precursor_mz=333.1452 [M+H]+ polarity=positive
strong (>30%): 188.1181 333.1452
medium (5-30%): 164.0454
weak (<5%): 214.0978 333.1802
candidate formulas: C11H26Cl2N4O3 (-0.8 ppm), C18H16N6O (-1.9 ppm), C20H19F3O (-2.6 ppm), C15H22F2N2O2S (+2.8 ppm); 30 CHNOPSFCl formulas within 5 ppm
formula: C18H16N6O
rdbe: 14
smiles: Cc1cc(C)n(-c2ccc(NC(=O)c3[nH]nc4ncccc34)cc2)n1
instrument: Orbitrap ID-X
collision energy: NCE 20
